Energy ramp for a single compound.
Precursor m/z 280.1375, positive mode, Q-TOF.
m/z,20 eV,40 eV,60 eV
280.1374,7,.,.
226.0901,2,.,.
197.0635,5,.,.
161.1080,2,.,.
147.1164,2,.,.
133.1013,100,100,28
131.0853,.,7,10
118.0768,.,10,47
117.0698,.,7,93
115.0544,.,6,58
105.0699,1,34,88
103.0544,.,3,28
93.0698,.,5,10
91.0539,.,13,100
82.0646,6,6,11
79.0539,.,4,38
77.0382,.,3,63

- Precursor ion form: [M+H-H2O]+
- For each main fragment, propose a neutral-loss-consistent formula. 133.1013 C10H13+; 118.0768 C9H10+; 117.0698 C9H9+; 115.0544 C9H7+; 82.0646 C5H8N+; 77.0382 C6H5+
- Anyone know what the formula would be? C15H23NO3S
- In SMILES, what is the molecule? Cc1cc(C)c(C)c(S(=O)(=O)NCC(O)C2CC2)c1C
